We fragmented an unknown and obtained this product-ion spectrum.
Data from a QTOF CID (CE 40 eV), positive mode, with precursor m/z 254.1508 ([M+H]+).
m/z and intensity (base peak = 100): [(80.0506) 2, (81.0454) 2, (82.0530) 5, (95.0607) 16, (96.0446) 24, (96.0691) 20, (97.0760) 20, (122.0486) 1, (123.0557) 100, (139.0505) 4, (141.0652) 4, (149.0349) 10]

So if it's [M+H]+, the molecule itself is 254.1508 - 1.0073 = 253.1435 Da.
There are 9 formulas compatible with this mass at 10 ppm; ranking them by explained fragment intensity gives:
C12H19N3O3 +3.5 ppm, 81%
C10H16FN7 -6.3 ppm, 20%
C10H21F2N3S +4.3 ppm, 12%
The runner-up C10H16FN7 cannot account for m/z 139.0505, which C12H19N3O3 explains as C6H7N2O2+.
Fragment-based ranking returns C12H19N3O3; error = +3.5 ppm, RDBE = 5.
Fragments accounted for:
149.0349 C7H5N2O2+, loss of C5H15NO
141.0652 C6H9N2O2+, loss of C6H11NO
139.0505 C6H7N2O2+, loss of C6H13NO
123.0557 C6H7N2O+, loss of C6H13NO2
97.0760 C5H9N2+, loss of C7H11NO3
96.0691 C5H8N2+, loss of C7H12NO3
96.0446 C5H6NO+, loss of C7H14N2O2
95.0607 C5H7N2+, loss of C7H13NO3
82.0530 C4H6N2+, loss of C8H14NO3
Taken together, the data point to CCOC(=O)c1cc(NC(=O)NC(C)C)cn1C (C12H19N3O3).
